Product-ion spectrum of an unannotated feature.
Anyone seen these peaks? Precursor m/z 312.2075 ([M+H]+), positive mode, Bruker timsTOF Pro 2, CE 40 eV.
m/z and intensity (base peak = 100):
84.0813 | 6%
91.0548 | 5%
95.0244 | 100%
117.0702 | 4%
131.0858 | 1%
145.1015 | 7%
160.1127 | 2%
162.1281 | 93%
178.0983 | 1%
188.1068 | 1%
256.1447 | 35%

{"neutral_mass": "311.1998", "precursor_ion": "C19H26N3O+", "fragments": "256.1447 C15H18N3O+, 162.1281 C11H16N+, 95.0244 C4H3N2O+", "neutral_losses": "C4H8 (butene) to 256.1447", "diagnostic_ions": "91.0548 = benzyl/tropylium; 84.0813 = tetrahydropyridinium (piperidine type)", "formula": "C19H25N3O", "rdbe": "9", "groups": "amide, benzene ring, piperidine, pyrazole", "smiles": "CC(C)(C)n1cc(C(=O)N2CCC(c3ccccc3)CC2)cn1"}
